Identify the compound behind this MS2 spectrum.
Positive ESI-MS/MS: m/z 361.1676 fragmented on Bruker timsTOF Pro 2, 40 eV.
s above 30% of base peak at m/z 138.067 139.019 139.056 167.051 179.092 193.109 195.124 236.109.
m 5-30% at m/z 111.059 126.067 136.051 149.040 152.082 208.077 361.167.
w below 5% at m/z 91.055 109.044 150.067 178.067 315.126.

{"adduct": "[M+H]+", "formula": "C18H21FN4O3", "smiles": "c1(C(=O)N2CCN(c3cc(OC)ncn3)CC2)cccc(F)c1OCC"}
